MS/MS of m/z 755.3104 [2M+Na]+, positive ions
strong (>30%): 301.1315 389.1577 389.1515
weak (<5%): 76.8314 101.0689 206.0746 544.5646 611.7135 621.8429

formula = C18H26N2O4S
smiles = CC(=O)N(CC(=O)O)C1CCCN(C(=O)CCCc2cccs2)CC1
instrument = Bruker timsTOF Pro 2
collision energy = 60 eV
ccs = 260.6
